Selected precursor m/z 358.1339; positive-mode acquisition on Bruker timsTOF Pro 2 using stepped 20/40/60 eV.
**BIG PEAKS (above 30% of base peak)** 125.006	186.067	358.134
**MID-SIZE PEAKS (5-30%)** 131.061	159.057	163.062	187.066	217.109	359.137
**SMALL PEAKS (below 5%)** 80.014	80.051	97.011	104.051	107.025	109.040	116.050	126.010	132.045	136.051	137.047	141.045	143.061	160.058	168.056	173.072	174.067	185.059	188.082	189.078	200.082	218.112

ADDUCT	[M+H]+
FORMULA	C17H19N5O2S
SMILES	Cc1ccc(C(=O)NC2CCN(c3ncnc4onc(C)c34)CC2)s1
